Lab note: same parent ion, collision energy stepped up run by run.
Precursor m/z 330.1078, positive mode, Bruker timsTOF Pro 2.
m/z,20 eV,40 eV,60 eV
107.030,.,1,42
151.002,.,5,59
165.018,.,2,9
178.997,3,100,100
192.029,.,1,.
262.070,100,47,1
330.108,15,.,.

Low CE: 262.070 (C14H13FNOS+) most intense. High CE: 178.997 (C9H4FOS+) most intense.
What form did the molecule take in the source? [M+H]+. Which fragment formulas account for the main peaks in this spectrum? 262.070 C14H13FNOS+, 178.997 C9H4FOS+, 151.002 C8H4FS+. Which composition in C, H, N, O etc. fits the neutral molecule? C17H16FN3OS. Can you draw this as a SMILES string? O=C(c1cc2cc(F)ccc2s1)N1CCCC1Cn1cccn1. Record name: 1-{[1-(5-fluoro-1-benzothiophene-2-carbonyl)pyrrolidin-2-yl]methyl}-1H-pyrazole.
